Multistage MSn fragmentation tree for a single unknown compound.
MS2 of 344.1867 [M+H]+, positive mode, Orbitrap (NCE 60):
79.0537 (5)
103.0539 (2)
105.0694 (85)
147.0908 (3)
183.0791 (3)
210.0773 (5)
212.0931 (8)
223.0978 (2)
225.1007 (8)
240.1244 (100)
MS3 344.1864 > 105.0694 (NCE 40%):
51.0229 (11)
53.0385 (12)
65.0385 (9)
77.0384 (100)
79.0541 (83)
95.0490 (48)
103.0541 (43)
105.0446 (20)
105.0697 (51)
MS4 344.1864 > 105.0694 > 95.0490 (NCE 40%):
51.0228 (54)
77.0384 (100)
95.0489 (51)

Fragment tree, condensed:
C21H22N5+ -(C13H13N5)-> C8H9+
Formula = C21H21N5
Smiles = CCc1ccc(Nc2ncnc3c2cnn3Cc2ccc(C)cc2)cc1
Name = N-(4-ethylphenyl)-1-(4-methylbenzyl)-1H-pyrazolo[3,4-d]pyrimidin-4-amine
